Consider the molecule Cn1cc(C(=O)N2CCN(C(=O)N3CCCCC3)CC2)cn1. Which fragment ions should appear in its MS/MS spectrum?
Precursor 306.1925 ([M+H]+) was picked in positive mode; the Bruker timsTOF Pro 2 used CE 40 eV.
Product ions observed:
#1 {"mz": 109.0399, "int": 100}
#2 {"mz": 112.0760, "int": 61}
#3 {"mz": 69.0701, "int": 25}
#4 {"mz": 84.0812, "int": 3}
